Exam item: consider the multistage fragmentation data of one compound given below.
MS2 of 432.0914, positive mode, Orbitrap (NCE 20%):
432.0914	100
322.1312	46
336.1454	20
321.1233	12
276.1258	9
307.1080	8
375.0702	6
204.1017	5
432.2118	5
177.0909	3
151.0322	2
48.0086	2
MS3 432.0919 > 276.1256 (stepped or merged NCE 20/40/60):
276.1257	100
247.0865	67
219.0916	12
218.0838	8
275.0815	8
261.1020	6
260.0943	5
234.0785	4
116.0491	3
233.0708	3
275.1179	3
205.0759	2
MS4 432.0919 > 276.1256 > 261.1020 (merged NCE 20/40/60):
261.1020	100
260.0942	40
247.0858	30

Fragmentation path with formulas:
C20H23BrN3O3+ -(C2H7BrNO2)-> C18H16N2O+ -(CH3)-> C17H13N2O+
- Which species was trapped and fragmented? [M+H]+
- What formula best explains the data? C20H22BrN3O3
- Can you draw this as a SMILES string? N(C)C(=O)N1N=C(c2ccc(Br)cc2)c2cc(OC)c(OC)cc2CC1C
